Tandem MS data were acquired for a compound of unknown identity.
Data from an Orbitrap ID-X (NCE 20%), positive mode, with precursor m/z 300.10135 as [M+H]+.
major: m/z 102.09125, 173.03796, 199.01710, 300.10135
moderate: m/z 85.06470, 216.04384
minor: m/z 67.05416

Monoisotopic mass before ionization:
299.0940
Formula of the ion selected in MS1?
C12H18N3O4S+
Main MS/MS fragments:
199.01710 C7H7N2O3S+, 173.03796 C6H9N2O2S+, 102.09125 C5H12NO+
State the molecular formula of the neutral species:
C12H17N3O4S
Which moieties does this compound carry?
urea, pyridine
SMILES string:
CS(=O)(=O)c1ccc(NC(=O)NC2CCOCC2)cn1
